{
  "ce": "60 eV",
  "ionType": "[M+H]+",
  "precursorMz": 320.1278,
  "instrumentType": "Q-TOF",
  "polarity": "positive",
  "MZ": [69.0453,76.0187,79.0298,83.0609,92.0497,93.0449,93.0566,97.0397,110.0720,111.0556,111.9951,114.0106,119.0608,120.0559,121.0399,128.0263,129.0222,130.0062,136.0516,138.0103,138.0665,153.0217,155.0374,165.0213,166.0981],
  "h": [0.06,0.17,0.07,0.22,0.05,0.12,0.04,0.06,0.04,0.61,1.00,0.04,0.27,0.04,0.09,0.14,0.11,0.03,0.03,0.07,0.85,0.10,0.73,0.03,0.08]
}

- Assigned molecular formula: C15H18ClN5O
- Propose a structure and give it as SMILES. CCn1ccnc(N2CCN(c3ccc(Cl)cn3)CC2)c1=O
